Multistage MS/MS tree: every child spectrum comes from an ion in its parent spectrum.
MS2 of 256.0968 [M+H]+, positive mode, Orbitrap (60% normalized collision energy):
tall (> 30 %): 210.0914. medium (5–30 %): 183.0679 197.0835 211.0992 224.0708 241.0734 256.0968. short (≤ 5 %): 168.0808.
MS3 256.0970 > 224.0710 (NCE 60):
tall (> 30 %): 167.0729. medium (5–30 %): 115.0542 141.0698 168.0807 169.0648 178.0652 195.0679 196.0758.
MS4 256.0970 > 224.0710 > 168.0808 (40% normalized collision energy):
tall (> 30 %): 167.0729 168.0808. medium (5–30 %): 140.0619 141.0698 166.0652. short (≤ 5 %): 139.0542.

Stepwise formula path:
C15H14NO3+ -(CH4O)-> C14H10NO2+ -(C2O2)-> C12H10N+
1. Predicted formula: C15H13NO3
2. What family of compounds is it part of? Benzopyrans / 1-benzopyrans
3. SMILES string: CC(C(=O)O)c1ccc2c(c1)Cc1cccnc1O2
4. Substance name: pranoprofen
